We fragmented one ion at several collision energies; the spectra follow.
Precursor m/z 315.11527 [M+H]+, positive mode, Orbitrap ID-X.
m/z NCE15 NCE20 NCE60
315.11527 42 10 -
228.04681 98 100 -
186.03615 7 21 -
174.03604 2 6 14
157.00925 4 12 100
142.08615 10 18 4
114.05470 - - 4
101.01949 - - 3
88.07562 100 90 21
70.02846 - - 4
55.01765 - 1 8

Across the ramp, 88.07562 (C4H10NO+) is the base peak at the low end and 157.00925 (C7H3F2O2+) at the high end.
Anyone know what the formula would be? C14H16F2N2O4
Compound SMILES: O=C(NCCC(=O)N1CCOCC1)c1c(F)ccc(O)c1F
